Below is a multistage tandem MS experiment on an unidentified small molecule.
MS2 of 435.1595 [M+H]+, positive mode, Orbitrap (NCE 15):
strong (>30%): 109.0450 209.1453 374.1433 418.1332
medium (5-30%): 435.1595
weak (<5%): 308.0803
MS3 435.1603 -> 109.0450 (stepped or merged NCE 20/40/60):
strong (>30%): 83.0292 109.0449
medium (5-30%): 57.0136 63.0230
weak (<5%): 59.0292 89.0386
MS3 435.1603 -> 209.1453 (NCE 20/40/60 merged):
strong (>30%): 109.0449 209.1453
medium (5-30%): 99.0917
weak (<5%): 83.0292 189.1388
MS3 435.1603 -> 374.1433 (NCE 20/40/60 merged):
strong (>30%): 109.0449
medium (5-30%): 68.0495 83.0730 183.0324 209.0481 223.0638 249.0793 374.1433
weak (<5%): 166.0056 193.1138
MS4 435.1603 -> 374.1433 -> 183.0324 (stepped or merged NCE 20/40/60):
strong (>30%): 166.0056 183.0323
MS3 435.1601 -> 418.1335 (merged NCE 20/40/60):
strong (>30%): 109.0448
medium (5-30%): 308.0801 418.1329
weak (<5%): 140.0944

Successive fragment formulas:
C21H25ClFN4O3+ -(C14H19ClN4O3)-> C7H6F+
C21H25ClFN4O3+ -(C9H7ClN2O3)-> C12H18FN2+
C21H25ClFN4O3+ -(CH3NO2)-> C20H22ClFN3O+ -(C12H14FN)-> C8H8ClN2O+
C21H25ClFN4O3+ -(H3N)-> C21H22ClFN3O3+
Question: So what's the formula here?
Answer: C21H24ClFN4O3
Question: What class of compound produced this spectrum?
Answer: Benzenoids > Benzene and substituted derivatives > N-phenylureas
Question: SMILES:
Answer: CC1CN(Cc2ccc(F)cc2)CCN1C(=O)COc1ccc(Cl)cc1NC(N)=O
